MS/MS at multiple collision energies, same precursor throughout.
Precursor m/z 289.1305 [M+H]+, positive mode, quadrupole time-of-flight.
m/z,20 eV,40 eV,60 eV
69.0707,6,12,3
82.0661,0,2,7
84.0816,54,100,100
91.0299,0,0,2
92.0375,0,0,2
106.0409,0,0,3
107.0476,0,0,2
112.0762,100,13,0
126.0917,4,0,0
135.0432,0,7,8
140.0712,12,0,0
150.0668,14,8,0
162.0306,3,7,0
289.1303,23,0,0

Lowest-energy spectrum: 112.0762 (C6H10NO+) on top. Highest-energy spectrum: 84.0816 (C5H10N+) on top.
Identify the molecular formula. C14H16N4O3. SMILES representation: COc1ncccc1-c1noc(C2(C)CCCNC2=O)n1.
